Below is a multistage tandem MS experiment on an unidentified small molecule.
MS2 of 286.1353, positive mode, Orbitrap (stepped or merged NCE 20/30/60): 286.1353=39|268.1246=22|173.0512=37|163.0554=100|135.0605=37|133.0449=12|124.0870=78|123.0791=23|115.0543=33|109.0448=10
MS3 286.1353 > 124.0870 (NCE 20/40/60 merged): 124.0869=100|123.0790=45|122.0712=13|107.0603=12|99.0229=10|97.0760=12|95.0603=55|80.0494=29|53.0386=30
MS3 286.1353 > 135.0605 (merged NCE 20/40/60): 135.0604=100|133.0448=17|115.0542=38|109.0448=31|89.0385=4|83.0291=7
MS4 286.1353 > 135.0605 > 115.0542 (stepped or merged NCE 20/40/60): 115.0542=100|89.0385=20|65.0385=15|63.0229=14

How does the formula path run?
C16H17FN3O+ -(C10H7FO)-> C6H10N3+
C16H17FN3O+ -(C7H9N3O)-> C9H8F+ -(FH)-> C9H7+
- So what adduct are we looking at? [M+H]+
- Assigned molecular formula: C16H16FN3O
- Putative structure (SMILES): Cc1cc(CNC(=O)C2CC2c2ccc(F)cc2)ncn1
